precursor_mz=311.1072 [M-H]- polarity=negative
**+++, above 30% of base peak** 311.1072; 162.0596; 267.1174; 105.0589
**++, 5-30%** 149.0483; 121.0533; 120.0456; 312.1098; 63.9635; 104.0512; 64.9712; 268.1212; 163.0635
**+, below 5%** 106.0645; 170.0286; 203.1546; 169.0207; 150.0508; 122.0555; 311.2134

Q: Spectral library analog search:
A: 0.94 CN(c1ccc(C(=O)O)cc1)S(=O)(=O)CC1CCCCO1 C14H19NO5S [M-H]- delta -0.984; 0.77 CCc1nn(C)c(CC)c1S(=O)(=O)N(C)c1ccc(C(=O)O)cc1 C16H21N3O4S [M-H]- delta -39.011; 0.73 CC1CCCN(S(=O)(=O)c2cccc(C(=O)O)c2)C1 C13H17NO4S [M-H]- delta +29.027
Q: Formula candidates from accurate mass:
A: C14H20N2O4S (+0.3 ppm), C17H16F4O (+2.4 ppm), C11H18F6O3 (-4.9 ppm), C10H19F2N4O3P (-5.8 ppm); 51 CHNOPSFCl formulas within 10 ppm
Q: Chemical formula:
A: C14H20N2O4S
Q: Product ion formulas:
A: 267.1174 C13H19N2O2S-, 162.0596 C6H12NO2S-, 149.0483 C8H7NO2-, 121.0533 C7H7NO-, 105.0589 C7H7N-
Q: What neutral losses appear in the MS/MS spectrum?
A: CO2 (carbon dioxide) to 267.1174
Q: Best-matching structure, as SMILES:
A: CC1CCCN(S(=O)(=O)N(C)c2ccc(C(=O)O)cc2)C1
Q: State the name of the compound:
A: 4-{methyl[(3-methylpiperidin-1-yl)sulfonyl]amino}benzoic acid
Q: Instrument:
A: Bruker timsTOF Pro 2
Q: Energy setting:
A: 20/40/60 eV combined
Q: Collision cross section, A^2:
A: 178.0
